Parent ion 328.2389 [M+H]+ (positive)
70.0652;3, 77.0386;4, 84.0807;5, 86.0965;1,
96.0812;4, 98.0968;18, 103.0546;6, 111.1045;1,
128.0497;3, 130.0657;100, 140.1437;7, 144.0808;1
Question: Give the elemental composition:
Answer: C20H29N3O
Question: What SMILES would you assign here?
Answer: CCCCN1CCC(NC(=O)CCc2c[nH]c3ccccc23)CC1
Question: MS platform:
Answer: Bruker timsTOF Pro 2
Question: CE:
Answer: 60 eV
Question: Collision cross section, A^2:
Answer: 177.7
